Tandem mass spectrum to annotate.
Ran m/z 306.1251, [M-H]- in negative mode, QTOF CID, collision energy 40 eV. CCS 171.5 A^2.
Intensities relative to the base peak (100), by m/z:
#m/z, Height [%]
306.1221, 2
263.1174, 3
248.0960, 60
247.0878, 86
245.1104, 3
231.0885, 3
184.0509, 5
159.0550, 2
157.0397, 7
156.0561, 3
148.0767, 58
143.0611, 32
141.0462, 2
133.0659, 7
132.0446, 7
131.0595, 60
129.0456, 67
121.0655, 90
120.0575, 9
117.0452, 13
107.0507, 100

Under [M-H]-, neutral M equals 306.1251 + 1.0073 = 307.1324 Da.
30 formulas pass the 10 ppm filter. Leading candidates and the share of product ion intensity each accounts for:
C18H17N3O2 +1.0 ppm, 99%
C15H18FN3O3 -2.7 ppm, 100%
C13H18ClN7 +3.8 ppm, 99%
C11H14FN9O +6.0 ppm, 100%
Fragment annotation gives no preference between C18H17N3O2 and C15H18FN3O3; C18H17N3O2 is the formula (+1.0 ppm, RDBE 12).
My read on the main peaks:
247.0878 C16H11N2O-, loss of C2H5NO
131.0595 C8H7N2-, loss of C10H9NO2
129.0456 C8H5N2-, loss of C10H11NO2
121.0655 C8H9O-, loss of C10H7N3O
107.0507 C7H7O-, loss of C11H9N3O
For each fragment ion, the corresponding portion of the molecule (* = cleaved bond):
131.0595 *Cc1c[nH]c2ncccc12
129.0456 *Cc1c[nH]c2ncccc12
121.0655 *COc1ccc(C)cc1*
107.0507 *Oc1ccc(C)cc1*
So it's Cc1ccc2c(c1)C(NC(=O)Cc1c[nH]c3ncccc13)CO2, which fits C18H17N3O2.
